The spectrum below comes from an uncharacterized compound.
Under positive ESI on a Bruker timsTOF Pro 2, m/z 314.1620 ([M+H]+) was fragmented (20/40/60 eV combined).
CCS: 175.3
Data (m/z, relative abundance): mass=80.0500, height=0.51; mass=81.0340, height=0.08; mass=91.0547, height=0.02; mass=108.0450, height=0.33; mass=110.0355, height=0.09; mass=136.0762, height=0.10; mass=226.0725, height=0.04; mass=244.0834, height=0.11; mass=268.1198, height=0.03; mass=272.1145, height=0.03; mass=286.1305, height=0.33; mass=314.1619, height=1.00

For [M+H]+ the neutral molecule weighs 314.1620 - 1.0073 = 313.1547.
Even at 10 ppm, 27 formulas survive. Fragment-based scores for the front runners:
C16H19N5O2 +2.7 ppm, 100%
C11H20ClN9 +5.4 ppm, 100%
C15H23NO6 +7.0 ppm, 100%
Both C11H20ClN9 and C16H19N5O2 rationalize the MS/MS pattern to the same extent, and the correct formula is C16H19N5O2 (+2.7 ppm, RDBE 10).
Going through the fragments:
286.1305 C14H16N5O2+, loss of ethylene (C2H4)
268.1198 C14H14N5O+, loss of ethanol (C2H6O)
244.0834 C11H10N5O2+, loss of C5H10
226.0725 C11H8N5O+, loss of C5H12O
136.0762 C8H10NO+, loss of C8H10N4O
108.0450 C6H6NO+, loss of C10H14N4O
80.0500 C5H6N+, loss of C11H14N4O2
Give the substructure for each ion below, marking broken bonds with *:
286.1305 *Oc1cccc(Cn2cnc3c(cnn3C(C)C)c2=O)n1
268.1198 *c1cccc(Cn2cnc3c(cnn3C(C)C)c2=O)n1
244.0834 *Oc1cccc(Cn2cnc3c(cnn3*)c2=O)n1
226.0725 *c1cccc(Cn2cnc3c(cnn3*)c2=O)n1
What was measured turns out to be CCOc1cccc(Cn2cnc3c(cnn3C(C)C)c2=O)n1, i.e. C16H19N5O2.
